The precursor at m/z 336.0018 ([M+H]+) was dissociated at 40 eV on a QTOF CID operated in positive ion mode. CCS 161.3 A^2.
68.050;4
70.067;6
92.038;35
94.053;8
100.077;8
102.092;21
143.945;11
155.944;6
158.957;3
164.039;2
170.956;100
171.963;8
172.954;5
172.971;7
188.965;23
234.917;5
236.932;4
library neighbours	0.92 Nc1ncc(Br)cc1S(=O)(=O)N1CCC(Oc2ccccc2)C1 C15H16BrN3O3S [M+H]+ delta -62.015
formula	C10H14BrN3O3S
precursor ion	C10H15BrN3O3S+
fragments	172.971 C5H6BrN2+, 171.963 C5H5BrN2+, 170.956 C5H4BrN2+, 155.944 C5H3BrN+, 102.092 C5H12NO+, 100.077 C5H10NO+, 94.053 C5H6N2+, 92.038 C5H4N2+
diagnostic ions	70.067 = pyrrolinium (proline/pyrrolidine immonium)
rdbe	5
smiles	COC1CCN(S(=O)(=O)c2cc(Br)cnc2N)C1
